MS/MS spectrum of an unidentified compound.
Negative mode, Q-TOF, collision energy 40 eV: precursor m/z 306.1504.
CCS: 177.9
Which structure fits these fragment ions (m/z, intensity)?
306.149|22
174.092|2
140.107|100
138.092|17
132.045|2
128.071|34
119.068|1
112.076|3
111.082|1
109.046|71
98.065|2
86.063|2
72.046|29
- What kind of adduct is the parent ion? [M-H]-
- Mass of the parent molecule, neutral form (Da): 307.1584
- Which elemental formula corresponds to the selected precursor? C17H21FNO3-
- Main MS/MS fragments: 140.107 C8H14NO-, 128.071 C6H10NO2-, 109.046 C7H6F-
- Which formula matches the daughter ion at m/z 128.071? C6H10NO2-
- Single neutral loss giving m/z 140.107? C9H7FO2
- Neutral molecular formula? C17H22FNO3
- How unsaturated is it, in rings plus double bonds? 7
- Structural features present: carboxylic acid; amide; benzene ring; piperidine; aryl fluoride
- Structure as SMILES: CC(CCc1ccccc1F)C(=O)N1CCC(C(=O)O)CC1
